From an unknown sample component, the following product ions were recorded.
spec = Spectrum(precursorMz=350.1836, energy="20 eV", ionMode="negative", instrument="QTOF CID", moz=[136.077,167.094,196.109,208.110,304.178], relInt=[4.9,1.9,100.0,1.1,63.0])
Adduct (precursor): [M+HCOO]-
Give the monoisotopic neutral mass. 305.1852
What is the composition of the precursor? C16H24N5O4-
Annotate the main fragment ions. 304.178 C15H22N5O2-; 196.109 C9H14N3O2-; 136.077 C8H10NO-
Assignment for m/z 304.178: C15H22N5O2-
Losses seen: CH2O2 (formic acid from the adduct) to 304.178
Give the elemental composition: C15H23N5O2
Double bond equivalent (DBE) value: 7
Which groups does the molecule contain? urea; pyrazole
Structure, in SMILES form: CCC(NC(=O)NCc1c(C)n[nH]c1C)c1c(C)noc1C
